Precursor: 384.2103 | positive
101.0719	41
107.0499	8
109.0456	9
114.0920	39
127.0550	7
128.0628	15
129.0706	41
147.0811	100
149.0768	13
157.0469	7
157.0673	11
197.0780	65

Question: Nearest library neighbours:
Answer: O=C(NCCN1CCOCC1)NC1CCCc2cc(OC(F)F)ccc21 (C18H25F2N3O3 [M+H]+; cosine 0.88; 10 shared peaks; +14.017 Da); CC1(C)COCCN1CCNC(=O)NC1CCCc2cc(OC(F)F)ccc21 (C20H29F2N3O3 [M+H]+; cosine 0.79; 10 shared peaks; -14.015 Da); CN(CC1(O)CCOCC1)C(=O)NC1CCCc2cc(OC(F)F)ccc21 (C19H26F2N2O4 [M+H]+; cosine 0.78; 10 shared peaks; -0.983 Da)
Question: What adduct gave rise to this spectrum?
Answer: [M+H]+
Question: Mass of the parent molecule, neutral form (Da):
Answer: 383.2020
Question: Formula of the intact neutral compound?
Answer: C19H27F2N3O3
Question: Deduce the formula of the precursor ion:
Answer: C19H28F2N3O3+
Question: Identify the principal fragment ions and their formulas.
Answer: 197.0780 C11H11F2O+; 157.0469 C8H7F2O+; 114.0920 C6H12NO+; 101.0719 C4H9N2O+
Question: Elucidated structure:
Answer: CN(CCN1CCOCC1)C(=O)NC1CCCc2cc(OC(F)F)ccc21
Question: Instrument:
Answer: Bruker timsTOF Pro 2
Question: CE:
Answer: 60 eV
Question: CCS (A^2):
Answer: 191.1
